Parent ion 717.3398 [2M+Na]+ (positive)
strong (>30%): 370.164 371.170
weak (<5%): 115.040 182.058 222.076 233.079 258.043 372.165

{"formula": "C20H21N5O", "smiles": "C1CCC1C(NC(=O)c1cn(Cc2cccnc2)nn1)c1ccccc1", "name": "N-[cyclobutyl(phenyl)methyl]-1-[(pyridin-3-yl)methyl]-1H-1,2,3-triazole-4-carboxamide", "instrument": "Bruker timsTOF Pro 2", "collision_energy": "60 eV", "ccs": "258.6"}
